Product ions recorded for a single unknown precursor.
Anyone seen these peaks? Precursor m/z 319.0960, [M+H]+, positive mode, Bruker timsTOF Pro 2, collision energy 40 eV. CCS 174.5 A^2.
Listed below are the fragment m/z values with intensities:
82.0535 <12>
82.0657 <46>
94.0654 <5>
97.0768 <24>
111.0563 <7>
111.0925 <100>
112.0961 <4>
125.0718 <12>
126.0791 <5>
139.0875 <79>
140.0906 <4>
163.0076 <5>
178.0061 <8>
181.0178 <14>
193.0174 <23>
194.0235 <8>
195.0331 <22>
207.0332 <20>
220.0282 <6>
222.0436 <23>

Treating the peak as [M+H]+ leaves a neutral of 319.0960 - 1.0073 = 318.0887 Da.
76 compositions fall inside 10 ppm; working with C15H15ClN4O2 (+1.2 ppm; RDBE 10).
Sub-formulas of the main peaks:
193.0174 C9H6ClN2O+, loss of C6H10N2O
139.0875 C7H11N2O+, loss of C8H5ClN2O
111.0925 C6H11N2+, loss of C9H5ClN2O2
97.0768 C5H9N2+, loss of C10H7ClN2O2
82.0657 C5H8N+, loss of C10H8ClN3O2
Possible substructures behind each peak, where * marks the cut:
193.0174 *Cc1nc2ccc(Cl)cc2c(=O)[nH]1
139.0875 *CN1CC(=O)NC2(CC2)C1
Output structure c1c(Cl)ccc2nc(CN3CC(=O)NC4(CC4)C3)[nH]c(=O)c12, formula C15H15ClN4O2.
